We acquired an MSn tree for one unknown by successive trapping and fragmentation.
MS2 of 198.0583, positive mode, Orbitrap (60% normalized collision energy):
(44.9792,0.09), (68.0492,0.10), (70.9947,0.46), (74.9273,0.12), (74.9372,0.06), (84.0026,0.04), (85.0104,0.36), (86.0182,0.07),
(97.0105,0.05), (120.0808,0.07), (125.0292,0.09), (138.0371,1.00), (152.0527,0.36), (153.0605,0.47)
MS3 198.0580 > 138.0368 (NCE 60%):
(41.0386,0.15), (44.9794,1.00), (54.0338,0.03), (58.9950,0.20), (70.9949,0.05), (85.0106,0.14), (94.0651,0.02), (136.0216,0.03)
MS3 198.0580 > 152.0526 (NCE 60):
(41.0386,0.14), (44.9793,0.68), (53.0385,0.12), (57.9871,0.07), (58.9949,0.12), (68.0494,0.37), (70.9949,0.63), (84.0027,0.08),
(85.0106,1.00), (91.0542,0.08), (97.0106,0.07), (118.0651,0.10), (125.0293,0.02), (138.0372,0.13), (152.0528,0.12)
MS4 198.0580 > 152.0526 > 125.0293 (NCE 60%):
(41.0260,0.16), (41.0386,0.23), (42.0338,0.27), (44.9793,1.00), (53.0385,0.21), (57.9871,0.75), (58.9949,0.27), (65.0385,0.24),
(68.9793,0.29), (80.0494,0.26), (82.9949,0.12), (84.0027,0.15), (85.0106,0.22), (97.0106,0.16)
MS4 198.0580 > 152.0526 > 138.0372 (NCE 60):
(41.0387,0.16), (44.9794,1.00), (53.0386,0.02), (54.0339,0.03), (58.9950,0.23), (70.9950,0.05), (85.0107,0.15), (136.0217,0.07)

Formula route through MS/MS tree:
C9H12NO2S+ -(C2H4O2)-> C7H8NS+
C9H12NO2S+ -(CH2O2)-> C8H10NS+ -(C2H3)-> C6H7NS+
C9H12NO2S+ -(CH2O2)-> C8H10NS+ -(CH2)-> C7H8NS+
What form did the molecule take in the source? [M+H]+. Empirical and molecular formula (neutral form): C9H11NO2S. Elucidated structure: Cc1nc(C2CC2)sc1CC(=O)O.
